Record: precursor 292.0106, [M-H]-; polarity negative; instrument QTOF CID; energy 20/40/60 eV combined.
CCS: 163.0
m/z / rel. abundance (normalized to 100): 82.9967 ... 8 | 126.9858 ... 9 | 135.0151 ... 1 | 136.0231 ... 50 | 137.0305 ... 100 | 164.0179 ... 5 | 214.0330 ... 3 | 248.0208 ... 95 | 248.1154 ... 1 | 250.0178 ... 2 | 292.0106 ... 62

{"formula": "C13H11NO3S2", "name": "2-(thiophene-3-amido)-4H,5H,6H-cyclopenta[b]thiophene-3-carboxylic acid", "smiles": "O=C(Nc1sc2c(c1C(=O)O)CCC2)c1ccsc1"}
